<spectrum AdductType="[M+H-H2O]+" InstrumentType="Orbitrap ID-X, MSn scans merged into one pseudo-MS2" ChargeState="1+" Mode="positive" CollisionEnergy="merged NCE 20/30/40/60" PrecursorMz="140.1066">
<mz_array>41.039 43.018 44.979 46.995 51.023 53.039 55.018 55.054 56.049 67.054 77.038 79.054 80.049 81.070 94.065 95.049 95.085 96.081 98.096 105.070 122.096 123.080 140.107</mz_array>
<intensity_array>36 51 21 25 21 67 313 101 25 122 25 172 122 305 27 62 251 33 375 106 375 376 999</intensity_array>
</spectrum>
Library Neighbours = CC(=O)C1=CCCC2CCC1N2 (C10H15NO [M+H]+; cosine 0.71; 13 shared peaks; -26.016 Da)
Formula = C8H15NO2
Fragments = 123.080 C8H11O+, 122.096 C8H12N+, 98.096 C6H12N+, 81.070 C6H9+, 55.018 C3H3O+
Smiles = NCC1(CC(=O)O)CCCC1
Name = Gababutin
